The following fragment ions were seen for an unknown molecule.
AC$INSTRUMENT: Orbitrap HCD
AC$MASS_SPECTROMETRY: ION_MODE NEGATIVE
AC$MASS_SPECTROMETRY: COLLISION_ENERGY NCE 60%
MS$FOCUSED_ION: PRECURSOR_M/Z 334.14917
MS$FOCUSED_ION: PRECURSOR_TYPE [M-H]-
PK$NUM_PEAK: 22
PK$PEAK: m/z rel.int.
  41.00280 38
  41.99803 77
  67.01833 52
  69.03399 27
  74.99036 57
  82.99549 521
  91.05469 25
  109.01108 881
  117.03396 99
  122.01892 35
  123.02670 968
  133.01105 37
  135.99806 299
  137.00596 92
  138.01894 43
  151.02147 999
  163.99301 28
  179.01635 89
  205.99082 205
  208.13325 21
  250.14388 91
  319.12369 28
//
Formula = C18H25NO3S
Smiles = C1(O)=C(C(C)=O)C(c2cccs2)N(CC(CC)CCCC)C1=O
